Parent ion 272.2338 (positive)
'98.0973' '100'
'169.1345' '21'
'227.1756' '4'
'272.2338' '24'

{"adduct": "[M+H]+", "formula": "C14H29N3O2", "fragments": "227.1756 C12H23N2O2+; 169.1345 C9H17N2O+; 98.0973 C6H12N+", "smiles": "CCNC(=O)N1CCC(CN(CCO)C(C)C)CC1", "instrument": "Bruker timsTOF Pro 2", "collision_energy": "stepped 20/40/60 eV", "ccs": "163.0"}
